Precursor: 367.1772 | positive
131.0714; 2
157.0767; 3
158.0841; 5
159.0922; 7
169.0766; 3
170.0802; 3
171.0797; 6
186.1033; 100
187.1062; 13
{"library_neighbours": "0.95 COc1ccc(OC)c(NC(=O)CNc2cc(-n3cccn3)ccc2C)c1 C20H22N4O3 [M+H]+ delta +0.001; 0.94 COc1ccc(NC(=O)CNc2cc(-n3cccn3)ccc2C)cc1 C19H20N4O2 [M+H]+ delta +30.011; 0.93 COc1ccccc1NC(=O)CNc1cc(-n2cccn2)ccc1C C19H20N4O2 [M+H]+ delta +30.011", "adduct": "[M+H]+", "neutral_mass": "366.1692", "candidate_formulas": "C14H27ClF4N2O2 (+0.6 ppm), C20H22N4O3 (+2.0 ppm), C17H26ClF3N2O (+3.7 ppm), C20H22F4N2 (-5.4 ppm), C17H28F2O4S (+6.2 ppm); 66 CHNOPSFCl formulas within 10 ppm", "formula": "C20H22N4O3", "groups": "amide; methoxy; aniline nitrogen; benzene ring; pyrazole", "smiles": "COc1ccc(NC(=O)CNc2cc(-n3cccn3)ccc2C)cc1OC", "instrument": "Bruker timsTOF Pro 2", "collision_energy": "40 eV", "ccs": "182.3"}
